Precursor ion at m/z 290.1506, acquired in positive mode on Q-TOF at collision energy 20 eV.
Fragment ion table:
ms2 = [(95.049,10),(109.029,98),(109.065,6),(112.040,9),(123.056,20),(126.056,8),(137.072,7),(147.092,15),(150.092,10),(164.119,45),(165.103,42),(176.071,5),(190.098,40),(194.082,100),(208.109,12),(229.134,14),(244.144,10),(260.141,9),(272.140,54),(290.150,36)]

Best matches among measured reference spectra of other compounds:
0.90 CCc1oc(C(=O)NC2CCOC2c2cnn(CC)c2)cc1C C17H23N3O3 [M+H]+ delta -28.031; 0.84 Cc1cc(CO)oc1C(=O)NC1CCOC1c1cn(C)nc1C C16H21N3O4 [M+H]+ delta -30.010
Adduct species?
[M+H]+
Which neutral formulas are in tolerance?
C15H19N3O3 (+2.4 ppm), C14H24ClNO3 (-4.0 ppm), C12H23ClF3NO (+4.5 ppm), C10H20ClN7O (+5.3 ppm), C13H16FN7 (-6.2 ppm); 19 CHNOPSFCl formulas within 10 ppm
What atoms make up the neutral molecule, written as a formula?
C15H19N3O3
Major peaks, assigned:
272.140 C15H18N3O2+, 194.082 C10H12NO3+, 109.029 C6H5O2+
Calculate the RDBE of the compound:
8
List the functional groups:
amide, furan, pyrazole
What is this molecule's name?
N-[(2R,3S)-2-(1-ethyl-1H-pyrazol-4-yl)oxolan-3-yl]-3-methylfuran-2-carboxamide
Putative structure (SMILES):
CCn1cc(C2OCCC2NC(=O)c2occc2C)cn1
